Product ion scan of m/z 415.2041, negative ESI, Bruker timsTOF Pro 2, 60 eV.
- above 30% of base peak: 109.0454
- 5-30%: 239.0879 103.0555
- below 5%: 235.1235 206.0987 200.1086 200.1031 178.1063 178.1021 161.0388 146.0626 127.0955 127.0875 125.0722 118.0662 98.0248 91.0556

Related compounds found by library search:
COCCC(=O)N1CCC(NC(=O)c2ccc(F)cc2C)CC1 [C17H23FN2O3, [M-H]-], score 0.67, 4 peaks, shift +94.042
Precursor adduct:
[M+HCOO]-
Neutral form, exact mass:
370.2057
So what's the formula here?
C22H27FN2O2
Main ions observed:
200.1086 C13H14NO-, 109.0454 C7H6F-, 103.0555 C8H7-, 91.0556 C7H7-
SMILES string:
CC(=O)NC(Cc1ccccc1)C(=O)NC(Cc1ccc(F)cc1)C(C)C
